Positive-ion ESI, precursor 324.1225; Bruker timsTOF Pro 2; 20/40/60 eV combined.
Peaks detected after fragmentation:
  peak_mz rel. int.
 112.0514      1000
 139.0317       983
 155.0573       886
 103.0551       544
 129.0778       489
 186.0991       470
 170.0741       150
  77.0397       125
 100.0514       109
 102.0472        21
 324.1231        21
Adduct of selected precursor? [M+H]+
What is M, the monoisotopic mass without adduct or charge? 323.1149
m/z 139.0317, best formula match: C8H8Cl+
Empirical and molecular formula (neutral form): C14H18ClN5O2
Total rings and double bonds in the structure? 8
Inferred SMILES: CC(c1cccc(Cl)c1)N(C)C(=O)NCc1n[nH]c(=O)n1C
